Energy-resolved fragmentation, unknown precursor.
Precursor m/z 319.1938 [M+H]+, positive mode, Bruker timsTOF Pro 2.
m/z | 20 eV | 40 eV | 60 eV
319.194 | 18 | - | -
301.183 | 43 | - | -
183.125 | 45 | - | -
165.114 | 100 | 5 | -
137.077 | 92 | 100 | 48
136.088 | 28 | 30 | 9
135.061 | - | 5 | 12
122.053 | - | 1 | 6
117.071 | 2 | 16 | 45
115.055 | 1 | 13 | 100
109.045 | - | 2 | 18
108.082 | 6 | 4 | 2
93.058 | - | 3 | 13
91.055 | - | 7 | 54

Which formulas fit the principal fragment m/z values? 301.183 C17H22FN4+; 183.125 C8H15N4O+; 137.077 C9H10F+; 135.061 C9H8F+; 109.045 C7H6F+
Elemental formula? C17H23FN4O
Please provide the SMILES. Cc1cc(F)ccc1C(C)n1cc(CC2(O)CCNCC2)nn1
